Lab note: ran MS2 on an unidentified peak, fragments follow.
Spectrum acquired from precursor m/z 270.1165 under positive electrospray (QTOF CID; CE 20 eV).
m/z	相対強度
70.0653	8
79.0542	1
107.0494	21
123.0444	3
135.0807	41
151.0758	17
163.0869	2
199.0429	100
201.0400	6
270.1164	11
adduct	[M+H]+
fragments	199.0429 C9H11O3S+, 135.0807 C9H11O+, 107.0494 C7H7O+, 70.0653 C4H8N+
neutral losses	C4H9N (pyrrolidine) to 199.0429
diagnostic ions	70.0653 = pyrrolinium (proline/pyrrolidine immonium)
formula	C13H19NO3S
smiles	c1c(C)ccc(S(=O)(=O)N2CCCC2)c1OCC
name	1-(2-ethoxy-4-methylbenzenesulfonyl)pyrrolidine
